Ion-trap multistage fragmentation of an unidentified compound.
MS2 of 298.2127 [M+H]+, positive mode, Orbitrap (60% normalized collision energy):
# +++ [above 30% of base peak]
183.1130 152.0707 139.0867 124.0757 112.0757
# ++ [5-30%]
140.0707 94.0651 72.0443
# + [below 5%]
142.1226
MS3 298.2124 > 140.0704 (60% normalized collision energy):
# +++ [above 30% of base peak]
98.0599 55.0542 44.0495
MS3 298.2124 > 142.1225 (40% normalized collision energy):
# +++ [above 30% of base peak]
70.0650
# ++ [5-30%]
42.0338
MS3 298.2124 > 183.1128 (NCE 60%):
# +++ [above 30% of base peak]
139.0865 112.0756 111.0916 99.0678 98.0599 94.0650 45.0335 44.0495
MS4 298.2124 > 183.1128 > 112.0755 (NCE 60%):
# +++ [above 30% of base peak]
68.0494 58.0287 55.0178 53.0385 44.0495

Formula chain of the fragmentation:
C15H28N3O3+ -(C8H18N2O)-> C7H10NO2+
C15H28N3O3+ -(C7H12N2O2)-> C8H16NO+
C15H28N3O3+ -(C6H13NO)-> C9H15N2O2+ -(C3H5NO)-> C6H10NO+
What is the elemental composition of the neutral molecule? C15H27N3O3. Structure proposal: C1(C(=O)NCCN2CCOCC2(C)C)CCN(C)C(=O)C1. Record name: N-[2-(3,3-dimethylmorpholin-4-yl)ethyl]-1-methyl-2-oxopiperidine-4-carboxamide.
